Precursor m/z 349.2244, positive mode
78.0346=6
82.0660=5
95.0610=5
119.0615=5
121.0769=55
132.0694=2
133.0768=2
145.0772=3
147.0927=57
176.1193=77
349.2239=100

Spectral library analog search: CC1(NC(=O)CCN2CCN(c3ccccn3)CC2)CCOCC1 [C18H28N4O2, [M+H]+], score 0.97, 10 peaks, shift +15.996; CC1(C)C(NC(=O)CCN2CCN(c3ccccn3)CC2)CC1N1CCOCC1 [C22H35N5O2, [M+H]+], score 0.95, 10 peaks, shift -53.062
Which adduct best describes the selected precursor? [M+H]+
Calc. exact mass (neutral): 348.2161
Which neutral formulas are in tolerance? C18H28N4O3 (+2.8 ppm), C16H30F2N4S (+3.4 ppm), C16H25FN8 (-4.3 ppm); 21 CHNOPSFCl formulas within 10 ppm
From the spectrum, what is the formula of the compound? C18H28N4O3
Fragment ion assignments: 176.1193 C10H14N3+, 147.0927 C9H11N2+, 121.0769 C7H9N2+, 119.0615 C7H7N2+, 78.0346 C5H4N+
How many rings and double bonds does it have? 7
Molecular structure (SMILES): COC1CC(CO)N(C(=O)CCN2CCN(c3ccccn3)CC2)C1
Q: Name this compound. 1-[(2S,4S)-2-(hydroxymethyl)-4-methoxypyrrolidin-1-yl]-3-[4-(pyridin-2-yl)piperazin-1-yl]propan-1-one
Which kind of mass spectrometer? Bruker timsTOF Pro 2
CE: stepped 20/40/60 eV
CCS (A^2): 188.7
